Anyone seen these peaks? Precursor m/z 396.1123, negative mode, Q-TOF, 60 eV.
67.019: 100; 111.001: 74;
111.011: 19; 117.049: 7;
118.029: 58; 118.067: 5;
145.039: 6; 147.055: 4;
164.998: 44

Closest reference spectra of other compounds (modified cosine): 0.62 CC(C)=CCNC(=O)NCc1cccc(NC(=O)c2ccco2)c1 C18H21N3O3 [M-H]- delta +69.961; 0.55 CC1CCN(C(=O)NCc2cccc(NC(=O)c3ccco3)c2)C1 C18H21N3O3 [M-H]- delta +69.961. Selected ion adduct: [M-H]-. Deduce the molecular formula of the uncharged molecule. C21H20ClN3O3. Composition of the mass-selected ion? C21H19ClN3O3-. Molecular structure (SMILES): CC(NC(=O)NCc1cccc(NC(=O)c2ccco2)c1)c1ccc(Cl)cc1.
